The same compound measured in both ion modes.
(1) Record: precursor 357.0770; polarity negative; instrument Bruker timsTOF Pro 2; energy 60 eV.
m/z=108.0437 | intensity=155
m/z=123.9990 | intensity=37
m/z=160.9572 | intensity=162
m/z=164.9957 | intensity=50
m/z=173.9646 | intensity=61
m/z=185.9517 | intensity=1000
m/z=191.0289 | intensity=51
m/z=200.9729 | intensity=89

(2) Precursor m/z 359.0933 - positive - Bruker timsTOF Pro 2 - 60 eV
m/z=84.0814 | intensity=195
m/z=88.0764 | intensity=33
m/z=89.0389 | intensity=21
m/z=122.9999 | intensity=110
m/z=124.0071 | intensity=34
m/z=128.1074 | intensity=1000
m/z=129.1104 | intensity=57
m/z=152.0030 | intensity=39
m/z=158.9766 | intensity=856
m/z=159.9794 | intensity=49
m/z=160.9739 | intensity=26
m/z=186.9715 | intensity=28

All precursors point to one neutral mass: 358.0843 from 357.0770 as [M-H]-; 358.0860 from 359.0933 as [M+H]+.
formula: C16H20Cl2N2O3
fragments: from the [M+H]+ precursor, 158.9766 C7H5Cl2+; 128.1074 C7H14NO+; 122.9999 C7H4Cl+; 88.0764 C4H10NO+; 84.0814 C5H10N+
smiles: CC(C)(C(=O)NC1COc2c1ccc(Cl)c2Cl)N1CCOCC1
name: N-(6,7-dichloro-2,3-dihydro-1-benzofuran-3-yl)-2-methyl-2-(morpholin-4-yl)propanamide
